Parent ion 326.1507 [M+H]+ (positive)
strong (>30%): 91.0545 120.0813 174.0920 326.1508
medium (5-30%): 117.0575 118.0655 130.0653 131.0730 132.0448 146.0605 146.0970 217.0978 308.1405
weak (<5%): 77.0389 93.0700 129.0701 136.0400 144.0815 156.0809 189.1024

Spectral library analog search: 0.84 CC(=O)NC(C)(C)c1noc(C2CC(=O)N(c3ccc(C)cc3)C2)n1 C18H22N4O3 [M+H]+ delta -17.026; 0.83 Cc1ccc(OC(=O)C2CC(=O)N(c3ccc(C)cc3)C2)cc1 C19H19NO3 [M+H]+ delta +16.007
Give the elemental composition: C18H19N3O3
What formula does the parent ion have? C18H20N3O3+
Name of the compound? 5-cyclopropyl-N-[1-(4-methylphenyl)-2-oxopyrrolidin-3-yl]-1,2-oxazole-3-carboxamide
SMILES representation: Cc1ccc(N2CCC(NC(=O)c3cc(C4CC4)on3)C2=O)cc1
Which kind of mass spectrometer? Bruker timsTOF Pro 2
Collision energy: 20/40/60 eV combined
Collision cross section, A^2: 182.8
